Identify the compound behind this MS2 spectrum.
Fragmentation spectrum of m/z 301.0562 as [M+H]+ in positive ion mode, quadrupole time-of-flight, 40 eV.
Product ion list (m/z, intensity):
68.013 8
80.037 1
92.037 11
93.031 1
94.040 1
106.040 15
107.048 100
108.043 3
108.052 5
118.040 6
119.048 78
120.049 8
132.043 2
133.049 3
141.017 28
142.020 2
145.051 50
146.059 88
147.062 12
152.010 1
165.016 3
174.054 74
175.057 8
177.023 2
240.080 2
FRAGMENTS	174.054 C8H6N4O+, 145.051 C7H5N4+, 141.017 C7H6FS+, 118.040 C6H4N3+, 106.040 C5H4N3+
FORMULA	C14H9FN4OS
SMILES	N#Cc1cnn2c(O)cc(CSc3ccccc3F)nc12
NAME	5-{[(2-fluorophenyl)sulfanyl]methyl}-7-hydroxypyrazolo[1,5-a]pyrimidine-3-carbonitrile
